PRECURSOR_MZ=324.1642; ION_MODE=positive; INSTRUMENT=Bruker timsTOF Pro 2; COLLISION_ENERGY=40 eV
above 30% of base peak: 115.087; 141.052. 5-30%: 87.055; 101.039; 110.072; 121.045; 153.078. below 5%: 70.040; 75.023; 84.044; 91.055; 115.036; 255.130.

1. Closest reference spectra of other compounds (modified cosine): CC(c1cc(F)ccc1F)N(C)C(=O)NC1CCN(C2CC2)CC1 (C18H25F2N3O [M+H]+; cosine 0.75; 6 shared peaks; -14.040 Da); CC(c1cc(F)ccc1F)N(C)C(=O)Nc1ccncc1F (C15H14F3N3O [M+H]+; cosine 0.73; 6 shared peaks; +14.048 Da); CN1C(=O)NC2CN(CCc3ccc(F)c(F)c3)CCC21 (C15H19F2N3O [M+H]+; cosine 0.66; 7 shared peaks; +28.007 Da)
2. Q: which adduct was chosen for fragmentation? [M+H]+
3. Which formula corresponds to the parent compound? C15H19F2N5O
4. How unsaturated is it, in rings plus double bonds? 8
5. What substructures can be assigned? urea, benzene ring, aryl fluoride
6. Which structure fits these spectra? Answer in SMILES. CC(c1ccc(F)c(F)c1)N(C)C(=O)NCCCn1cncn1
